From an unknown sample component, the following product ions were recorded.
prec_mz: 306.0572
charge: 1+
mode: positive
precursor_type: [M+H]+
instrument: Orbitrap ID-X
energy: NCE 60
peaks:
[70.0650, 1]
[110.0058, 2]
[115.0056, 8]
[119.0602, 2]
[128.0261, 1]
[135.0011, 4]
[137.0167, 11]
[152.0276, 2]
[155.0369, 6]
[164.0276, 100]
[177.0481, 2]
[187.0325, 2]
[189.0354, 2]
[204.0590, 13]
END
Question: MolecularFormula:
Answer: C13H12ClN5S
Question: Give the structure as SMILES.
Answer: c1nc(N2CC(Cn3cc(Cl)cn3)C2)c2sccc2n1
